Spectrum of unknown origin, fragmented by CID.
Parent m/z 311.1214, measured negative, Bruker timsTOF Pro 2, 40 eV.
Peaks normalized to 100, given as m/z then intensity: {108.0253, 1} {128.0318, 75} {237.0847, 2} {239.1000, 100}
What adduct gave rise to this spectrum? [M-H]-
Exact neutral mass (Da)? 312.1285
Precursor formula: C15H17F2N2O3-
Main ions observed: 239.1000 C12H13F2N2O-, 128.0318 C6H4F2N-
Any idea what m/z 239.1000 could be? C12H13F2N2O-
Which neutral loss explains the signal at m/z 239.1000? C3H4O2
Elemental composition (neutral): C15H18F2N2O3
How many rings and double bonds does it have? 7
Moieties: carboxylic acid, amide, tertiary amine, benzene ring, piperidine, aryl fluoride
SMILES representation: O=C(O)CCN1CCCCC1C(=O)Nc1cc(F)cc(F)c1
